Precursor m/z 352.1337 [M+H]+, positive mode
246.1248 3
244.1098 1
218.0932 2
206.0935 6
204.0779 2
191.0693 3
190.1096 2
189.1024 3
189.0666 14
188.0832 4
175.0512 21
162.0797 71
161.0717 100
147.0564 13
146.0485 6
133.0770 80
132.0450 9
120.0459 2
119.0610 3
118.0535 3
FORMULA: C16H21N3O4S
PRECURSOR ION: C16H22N3O4S+
SMILES: c1(C(=O)NCC2CCCS(=O)(=O)C2)ccc2oc(N(C)C)nc2c1
INSTRUMENT: Bruker timsTOF Pro 2
COLLISION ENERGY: 60 eV
CCS: 188.6
